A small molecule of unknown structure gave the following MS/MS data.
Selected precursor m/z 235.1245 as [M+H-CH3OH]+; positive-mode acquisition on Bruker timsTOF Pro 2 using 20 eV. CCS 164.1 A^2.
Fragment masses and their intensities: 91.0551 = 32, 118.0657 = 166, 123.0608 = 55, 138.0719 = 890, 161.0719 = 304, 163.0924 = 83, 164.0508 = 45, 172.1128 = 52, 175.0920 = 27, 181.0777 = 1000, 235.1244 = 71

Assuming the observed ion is [M+H-CH3OH]+, M is 235.1245 + 31.0189 = 266.1434 Da.
10 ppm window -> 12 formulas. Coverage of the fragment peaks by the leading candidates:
C15H23O2P -0.5 ppm, 39%
C16H23ClO -1.1 ppm, 39%
C14H19FN2O2 +1.4 ppm, 100%
C17H18N2O +5.7 ppm, 49%
C7H16F2N8O +7.2 ppm, 88%
m/z 161.0719 -> C9H9N2O+ (from C14H19FN2O2); no match within C7H16F2N8O.
Formula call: C14H19FN2O2 | +1.4 ppm | RDBE 6
Annotated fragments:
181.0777 C9H10FN2O+, loss of C4H6
164.0508 C9H7FNO+, loss of C4H9N
161.0719 C9H9N2O+, loss of C4H7F
138.0719 C8H9FN+, loss of C5H7NO
123.0608 C8H8F+, loss of C5H8N2O
118.0657 C8H8N+, loss of C5H8FNO
Proposed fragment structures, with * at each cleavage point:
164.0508 *Cc1cc(CNC(*)=O)ccc1F
138.0719 *Cc1cc(CN*)ccc1F
123.0608 *Cc1ccc(F)c(C*)c1
Taken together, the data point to COCc1cc(CNC(=O)NCC2CC2)ccc1F (C14H19FN2O2).
